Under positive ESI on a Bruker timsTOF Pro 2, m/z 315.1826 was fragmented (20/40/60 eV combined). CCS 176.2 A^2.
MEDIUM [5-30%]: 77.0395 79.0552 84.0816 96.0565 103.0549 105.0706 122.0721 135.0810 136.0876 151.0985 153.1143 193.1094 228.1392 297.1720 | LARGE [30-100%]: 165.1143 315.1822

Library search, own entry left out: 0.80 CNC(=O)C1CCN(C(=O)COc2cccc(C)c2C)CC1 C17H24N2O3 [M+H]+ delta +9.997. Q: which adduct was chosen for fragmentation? [M+H]+. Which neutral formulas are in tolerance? C10H22N10S (+1.2 ppm), C8H24FN8O2P (+3.0 ppm), C17H22N4O2 (+3.3 ppm); 27 CHNOPSFCl formulas within 10 ppm. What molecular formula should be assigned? C17H22N4O2. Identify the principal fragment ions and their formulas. 193.1094 C9H13N4O+; 165.1143 C8H13N4+; 135.0810 C9H11O+. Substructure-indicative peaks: 84.0816 = tetrahydropyridinium (piperidine type). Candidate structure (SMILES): CCc1ccccc1OCC(=O)N1CCCCC1c1nc[nH]n1.
